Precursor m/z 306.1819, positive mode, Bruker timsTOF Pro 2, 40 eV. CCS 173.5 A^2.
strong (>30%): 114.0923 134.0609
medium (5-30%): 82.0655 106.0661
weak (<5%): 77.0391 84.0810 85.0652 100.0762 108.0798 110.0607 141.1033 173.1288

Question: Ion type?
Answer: [M+H]+
Question: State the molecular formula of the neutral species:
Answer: C16H23N3O3
Question: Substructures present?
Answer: amide, methoxy, pyridine, pyrrolidine
Question: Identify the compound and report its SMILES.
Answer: CNC(=O)C1(COC)CCCN1C(=O)Cc1cccnc1C
Question: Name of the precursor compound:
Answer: 2-(methoxymethyl)-N-methyl-1-[2-(2-methylpyridin-3-yl)acetyl]pyrrolidine-2-carboxamide
